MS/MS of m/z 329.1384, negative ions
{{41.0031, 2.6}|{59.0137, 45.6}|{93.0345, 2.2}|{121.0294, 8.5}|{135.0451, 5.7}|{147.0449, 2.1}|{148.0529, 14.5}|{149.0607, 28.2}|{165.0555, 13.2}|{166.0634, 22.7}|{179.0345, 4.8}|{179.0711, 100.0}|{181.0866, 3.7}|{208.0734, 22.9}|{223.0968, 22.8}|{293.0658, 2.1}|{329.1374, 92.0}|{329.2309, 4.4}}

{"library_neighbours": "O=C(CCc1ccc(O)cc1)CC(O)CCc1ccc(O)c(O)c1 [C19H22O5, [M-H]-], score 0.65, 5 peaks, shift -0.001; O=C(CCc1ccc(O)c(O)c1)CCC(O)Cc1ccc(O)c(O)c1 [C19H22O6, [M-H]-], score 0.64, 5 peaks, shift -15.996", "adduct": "[M-H]-", "candidate_formulas": "C9H24Cl2N8O (+2.0 ppm), C12H27FN2O3S2 (+2.9 ppm), C19H22O5 (-3.2 ppm), C17H21F3O3 (+4.2 ppm), C15H23F5S (+4.9 ppm); 26 CHNOPSFCl formulas within 5 ppm", "formula": "C19H22O5", "fragments": "223.0968 C12H15O4-; 208.0734 C11H12O4-; 179.0711 C10H11O3-; 149.0607 C9H9O2-; 59.0137 C2H3O2-", "diagnostic_ions": "59.0137 = acetate or sugar cross-ring ion", "class": "Phenols / Methoxyphenols", "np_class": "Shikimates and Phenylpropanoids / Diarylheptanoids / Linear diarylheptanoids", "smiles": "COc1cc(CCCOC(=O)CCc2ccc(O)cc2)ccc1O", "name": "3-(4-hydroxy-3-methoxyphenyl)propyl 3-(4-hydroxyphenyl)propanoate", "instrument": "Orbitrap ID-X", "collision_energy": "merged NCE 20/30/60"}
